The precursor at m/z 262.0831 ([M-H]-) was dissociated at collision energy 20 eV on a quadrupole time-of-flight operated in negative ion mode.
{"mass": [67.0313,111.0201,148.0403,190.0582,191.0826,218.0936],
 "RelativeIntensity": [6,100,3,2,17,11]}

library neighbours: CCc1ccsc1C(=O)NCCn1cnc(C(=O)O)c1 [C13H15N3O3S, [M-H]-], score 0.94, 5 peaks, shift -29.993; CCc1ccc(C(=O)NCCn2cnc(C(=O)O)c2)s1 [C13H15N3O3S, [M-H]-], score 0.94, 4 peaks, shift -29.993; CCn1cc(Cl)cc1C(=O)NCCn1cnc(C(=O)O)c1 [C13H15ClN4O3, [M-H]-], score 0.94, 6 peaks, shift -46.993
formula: C12H13N3O4
fragments: 218.0936 C11H12N3O2-; 111.0201 C4H3N2O2-; 67.0313 C3H3N2-
neutral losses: CO2 (carbon dioxide) to 218.0936
smiles: Cc1coc(C(=O)NCCn2cnc(C(=O)O)c2)c1
name: 1-{2-[(4-methylfuran-2-yl)formamido]ethyl}-1H-imidazole-4-carboxylic acid
